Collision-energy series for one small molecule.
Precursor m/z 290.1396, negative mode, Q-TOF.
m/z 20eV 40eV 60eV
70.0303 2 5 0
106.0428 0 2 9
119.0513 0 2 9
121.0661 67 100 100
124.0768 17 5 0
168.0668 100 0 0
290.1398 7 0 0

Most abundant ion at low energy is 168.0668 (C8H10NO3-); at high energy it is 121.0661 (C8H9O-).
Adduct: [M-H]-. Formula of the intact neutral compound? C16H21NO4. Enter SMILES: Cc1cccc(OCCC(=O)N2CCC(C(=O)O)C2)c1C.
